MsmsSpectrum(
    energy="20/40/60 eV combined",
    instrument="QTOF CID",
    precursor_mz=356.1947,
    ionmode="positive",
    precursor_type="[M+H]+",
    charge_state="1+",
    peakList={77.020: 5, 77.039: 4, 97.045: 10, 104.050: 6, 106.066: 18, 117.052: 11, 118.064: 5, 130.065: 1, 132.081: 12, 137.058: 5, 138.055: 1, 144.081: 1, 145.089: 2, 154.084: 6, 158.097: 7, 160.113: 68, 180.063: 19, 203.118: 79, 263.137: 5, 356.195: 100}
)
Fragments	203.118 C12H15N2O+; 180.063 C7H9F3NO+; 160.113 C11H14N+; 158.097 C11H12N+; 154.084 C6H11F3N+; 132.081 C9H10N+; 117.052 C6H7F2+; 106.066 C7H8N+
Formula	C18H24F3N3O
Rdbe	7
Groups	aniline nitrogen, urea, benzene ring, piperidine, trifluoromethyl
Smiles	O=C(NC1CCN(c2ccccc2)CC1)N1CCCC(C(F)(F)F)C1
